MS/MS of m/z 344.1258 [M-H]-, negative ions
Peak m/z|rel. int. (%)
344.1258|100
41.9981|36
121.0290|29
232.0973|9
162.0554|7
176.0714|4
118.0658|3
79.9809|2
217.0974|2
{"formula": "C17H19N3O5", "fragments": "232.0973 C13H14NO3-, 176.0714 C10H10NO2-, 121.0290 C7H5O2-, 41.9981 CNO-", "diagnostic_ions": "41.9981 = cyanate", "smiles": "CC1(c2cccc(C(=O)N3CC4COCC(C3)O4)c2)NC(=O)NC1=O", "instrument": "Orbitrap ID-X", "collision_energy": "merged NCE 20/45/60"}
